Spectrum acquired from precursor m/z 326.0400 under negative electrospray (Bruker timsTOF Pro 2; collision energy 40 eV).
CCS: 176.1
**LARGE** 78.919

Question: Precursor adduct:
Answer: [M-H]-
Question: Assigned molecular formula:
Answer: C14H18BrNO3
Question: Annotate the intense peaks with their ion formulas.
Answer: 78.919 Br-
Question: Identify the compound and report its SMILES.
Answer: c1(C)cc(Br)cc(C(=O)NC(CC(C)C)C(=O)O)c1
Question: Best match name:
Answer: (2S)-2-[(3-bromo-5-methylphenyl)formamido]-4-methylpentanoic acid
